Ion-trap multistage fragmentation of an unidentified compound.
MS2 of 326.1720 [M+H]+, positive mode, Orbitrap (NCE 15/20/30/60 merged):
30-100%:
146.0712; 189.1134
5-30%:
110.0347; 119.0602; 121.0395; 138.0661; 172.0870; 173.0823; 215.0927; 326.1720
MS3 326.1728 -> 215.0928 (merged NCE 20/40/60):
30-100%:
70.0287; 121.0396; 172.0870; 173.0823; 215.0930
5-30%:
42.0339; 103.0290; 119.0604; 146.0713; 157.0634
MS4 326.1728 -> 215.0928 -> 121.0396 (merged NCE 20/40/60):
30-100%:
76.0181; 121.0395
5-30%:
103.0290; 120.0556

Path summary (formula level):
C16H20N7O+ -(C5H9N3)-> C11H11N4O+ -(C5H6N2)-> C6H5N2O+
Formula: C16H19N7O
Smiles: c1c(NC(=O)N2CCN(c3ccc(C#N)cn3)CC2)cnn1CC
